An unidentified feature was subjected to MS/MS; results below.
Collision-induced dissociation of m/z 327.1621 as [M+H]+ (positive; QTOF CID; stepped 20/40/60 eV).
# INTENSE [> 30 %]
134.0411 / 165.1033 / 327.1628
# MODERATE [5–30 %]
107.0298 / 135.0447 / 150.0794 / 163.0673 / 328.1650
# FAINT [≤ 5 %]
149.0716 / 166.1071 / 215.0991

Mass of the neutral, [M+H]+ basis: 327.1621 - 1.0073 = 326.1548 Da
Tolerance 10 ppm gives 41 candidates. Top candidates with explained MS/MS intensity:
C18H19FN4O +1.6 ppm, 86%
C15H20F2N4O2 -1.9 ppm, 87%
C16H24FN2O2P -3.4 ppm, 87%
Fragment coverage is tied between C18H19FN4O and C15H20F2N4O2; the assignment is C18H19FN4O (+1.6 ppm, RDBE 11).
Which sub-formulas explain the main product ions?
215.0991 C13H12FN2+, loss of C5H8N2O
165.1033 C9H13N2O+, loss of C9H7FN2
163.0673 C9H8FN2+, loss of C9H12N2O
150.0794 C8H10N2O+, loss of C10H10FN2
134.0411 C8H5FN+, loss of C10H15N3O
107.0298 C7H4F+, loss of C11H16N4O
Hence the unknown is Cc1nnc(C2CC23CCN(Cc2cc(C#N)ccc2F)CC3)o1, corresponding to C18H19FN4O.
